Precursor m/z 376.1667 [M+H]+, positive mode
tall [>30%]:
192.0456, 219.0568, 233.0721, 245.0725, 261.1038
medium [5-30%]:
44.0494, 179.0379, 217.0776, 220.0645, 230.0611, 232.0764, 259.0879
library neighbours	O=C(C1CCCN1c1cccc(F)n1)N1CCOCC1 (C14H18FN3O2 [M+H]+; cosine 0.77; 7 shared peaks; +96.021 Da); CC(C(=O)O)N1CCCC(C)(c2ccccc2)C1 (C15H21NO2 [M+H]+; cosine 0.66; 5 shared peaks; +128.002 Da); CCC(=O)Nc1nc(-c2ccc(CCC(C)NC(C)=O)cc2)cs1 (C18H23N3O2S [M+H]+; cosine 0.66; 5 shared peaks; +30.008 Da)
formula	C19H22FN3O4
fragments	261.1038 C14H14FN2O2+; 259.0879 C14H12FN2O2+; 245.0725 C13H10FN2O2+; 233.0721 C12H10FN2O2+; 232.0764 C13H11FNO2+; 220.0645 C11H9FN2O2+; 219.0568 C11H8FN2O2+; 192.0456 C10H7FNO2+
rdbe	10
smiles	COc1c(N2CCNC(C)C2)c(F)cc2c(=O)c(C(=O)O)cn(C3CC3)c12
name	Gatifloxacin
instrument	Orbitrap ID-X
collision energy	60% (normalized)
